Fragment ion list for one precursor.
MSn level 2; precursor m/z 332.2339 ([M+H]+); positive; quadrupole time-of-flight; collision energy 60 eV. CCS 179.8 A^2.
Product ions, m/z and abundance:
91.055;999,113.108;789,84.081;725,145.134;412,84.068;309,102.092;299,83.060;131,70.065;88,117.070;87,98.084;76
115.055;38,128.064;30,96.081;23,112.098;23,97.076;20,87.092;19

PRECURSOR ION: C19H30N3O2+
DIAGNOSTIC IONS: 91.055 = benzyl/tropylium
FORMULA: C19H29N3O2
GROUPS: methoxy, tertiary amine, urea, benzene ring, piperazine
NAME: N-(1-cyclopropyl-2-phenylethyl)-4-(2-methoxyethyl)piperazine-1-carboxamide
SMILES: COCCN1CCN(C(=O)NC(Cc2ccccc2)C2CC2)CC1
